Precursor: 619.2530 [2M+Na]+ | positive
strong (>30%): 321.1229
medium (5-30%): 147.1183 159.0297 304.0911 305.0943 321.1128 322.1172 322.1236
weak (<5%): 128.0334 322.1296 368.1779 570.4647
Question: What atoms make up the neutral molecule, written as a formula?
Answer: C17H18N2O3
Question: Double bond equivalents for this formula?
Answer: 10
Question: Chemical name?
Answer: 2-{[(3-ethylphenyl)carbamoyl]methoxy}benzamide
Question: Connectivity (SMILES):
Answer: CCc1cccc(NC(=O)COc2ccccc2C(N)=O)c1
Question: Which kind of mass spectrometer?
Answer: Bruker timsTOF Pro 2
Question: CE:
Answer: 60 eV
Question: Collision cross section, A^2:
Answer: 244.7
